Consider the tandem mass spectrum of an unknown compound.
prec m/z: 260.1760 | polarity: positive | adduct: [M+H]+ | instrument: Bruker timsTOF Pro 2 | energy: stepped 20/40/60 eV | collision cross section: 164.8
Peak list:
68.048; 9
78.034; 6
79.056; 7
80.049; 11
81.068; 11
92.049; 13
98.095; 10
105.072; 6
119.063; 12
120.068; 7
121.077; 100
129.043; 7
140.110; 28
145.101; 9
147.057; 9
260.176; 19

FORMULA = C15H21N3O
SMILES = NC1CCCCC1CC(=O)N1CCc2ccncc21
NAME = rac-2-[(1R,2R)-2-aminocyclohexyl]-1-{1H,2H,3H-pyrrolo[2,3-c]pyridin-1-yl}ethan-1-one
